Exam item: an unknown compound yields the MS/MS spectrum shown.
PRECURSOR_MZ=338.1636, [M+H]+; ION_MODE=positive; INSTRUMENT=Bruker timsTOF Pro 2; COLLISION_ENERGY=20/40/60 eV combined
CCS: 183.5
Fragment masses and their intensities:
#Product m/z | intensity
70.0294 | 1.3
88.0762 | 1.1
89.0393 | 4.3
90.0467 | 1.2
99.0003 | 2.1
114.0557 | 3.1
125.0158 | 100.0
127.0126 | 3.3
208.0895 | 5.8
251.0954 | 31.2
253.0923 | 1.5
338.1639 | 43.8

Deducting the [M+H]+ adduct from the precursor gives 338.1636 - 1.0073 = 337.1563 Da.
Candidate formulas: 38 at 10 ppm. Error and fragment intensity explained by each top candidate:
C12H21F2N5O4 +0.5 ppm, 99%
C17H24ClN3O2 +1.8 ppm, 99%
C16H24N3O3P +2.4 ppm, 99%
Coverage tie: C17H24ClN3O2 and C12H21F2N5O4. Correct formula C17H24ClN3O2, mass error +1.8 ppm, RDBE 7.
My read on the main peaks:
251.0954 C13H16ClN2O+, loss of morpholine (C4H9NO)
208.0895 C12H15ClN+, loss of C5H10N2O2
125.0158 C7H6Cl+, loss of C10H19N3O2; chlorobenzyl
114.0557 C5H8NO2+, loss of C12H17ClN2
89.0393 C7H5+, loss of C10H20ClN3O2
Matched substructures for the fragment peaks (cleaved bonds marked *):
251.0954 *C(=O)NC1CCN(Cc2ccc(Cl)cc2)CC1
208.0895 *C1CCN(Cc2ccc(Cl)cc2)CC1
125.0158 *Cc1ccc(Cl)cc1
114.0557 *C(=O)N1CCOCC1
Output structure O=C(NC1CCN(Cc2ccc(Cl)cc2)CC1)N1CCOCC1, formula C17H24ClN3O2.
